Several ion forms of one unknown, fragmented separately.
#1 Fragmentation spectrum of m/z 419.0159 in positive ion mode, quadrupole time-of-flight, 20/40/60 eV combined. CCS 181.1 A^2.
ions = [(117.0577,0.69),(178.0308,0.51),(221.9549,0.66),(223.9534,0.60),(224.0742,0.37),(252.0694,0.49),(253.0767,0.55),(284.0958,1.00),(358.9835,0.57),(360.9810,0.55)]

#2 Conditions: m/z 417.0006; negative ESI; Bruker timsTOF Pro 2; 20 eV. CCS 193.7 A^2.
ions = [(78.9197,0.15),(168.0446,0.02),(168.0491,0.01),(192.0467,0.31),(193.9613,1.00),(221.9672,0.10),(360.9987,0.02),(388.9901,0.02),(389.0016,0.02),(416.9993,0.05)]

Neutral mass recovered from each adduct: 418.0086 from 419.0159 as [M+H]+, 418.0079 from 417.0006 as [M-H]-.
1. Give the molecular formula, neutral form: C17H12BrFN4O3
2. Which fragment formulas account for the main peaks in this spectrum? from the [M-H]- precursor, 221.9672 C8H5BrN3-, 78.9197 Br-
3. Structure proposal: COC(=O)c1cc(NC(=O)c2cn(-c3ccccc3Br)nn2)ccc1F
